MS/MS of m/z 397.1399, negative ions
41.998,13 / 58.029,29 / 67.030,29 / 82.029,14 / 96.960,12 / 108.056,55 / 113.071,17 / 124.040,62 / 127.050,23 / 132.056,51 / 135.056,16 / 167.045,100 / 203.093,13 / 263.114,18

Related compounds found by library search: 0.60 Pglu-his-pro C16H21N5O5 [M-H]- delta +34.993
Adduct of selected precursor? [M+Cl]-
Formulas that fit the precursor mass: C16H22N6O4 (+0.7 ppm), C10H28Cl2N8O2 (-2.0 ppm), C10H23N10O3P (+3.5 ppm), C18H29Cl2FN2 (+3.6 ppm); 35 CHNOPSFCl formulas within 5 ppm
Which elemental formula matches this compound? C16H22N6O4
Determine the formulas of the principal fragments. 263.114 C12H15N4O3-; 113.071 C5H9N2O-; 108.056 C5H6N3-; 67.030 C3H3N2-; 58.029 C2H4NO-
Proposed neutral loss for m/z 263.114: C4H7ClN2O
Compound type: Carboxylic acids and derivatives / Amino acids, peptides, and analogues
Natural-product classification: Amino acids and Peptides / Small peptides / Tripeptides
Best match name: protirelin
Structural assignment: NC(=O)C1CCCN1C(=O)C(Cc1cnc[nH]1)NC(=O)C1CCC(=O)N1
Anyone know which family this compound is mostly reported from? Hominidae
Instrument: Orbitrap ID-X
CE: 60% (normalized)
